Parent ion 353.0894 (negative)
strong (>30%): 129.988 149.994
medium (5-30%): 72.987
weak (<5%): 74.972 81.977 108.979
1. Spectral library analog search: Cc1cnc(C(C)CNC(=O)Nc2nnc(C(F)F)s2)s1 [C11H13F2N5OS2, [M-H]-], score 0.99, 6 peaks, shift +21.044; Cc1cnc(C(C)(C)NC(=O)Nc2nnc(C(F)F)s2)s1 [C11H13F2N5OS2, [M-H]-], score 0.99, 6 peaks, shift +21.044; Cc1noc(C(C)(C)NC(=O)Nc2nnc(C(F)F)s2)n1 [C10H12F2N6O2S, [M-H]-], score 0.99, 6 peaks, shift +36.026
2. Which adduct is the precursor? [M-H]-
3. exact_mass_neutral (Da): 354.0962
4. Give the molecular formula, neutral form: C15H16F2N4O2S
5. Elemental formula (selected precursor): C15H15F2N4O2S-
6. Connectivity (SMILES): COc1ccc(C(NC(=O)Nc2nnc(C(F)F)s2)C2CC2)cc1
7. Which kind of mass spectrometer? Bruker timsTOF Pro 2
8. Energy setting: 40 eV
9. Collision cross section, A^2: 188.2
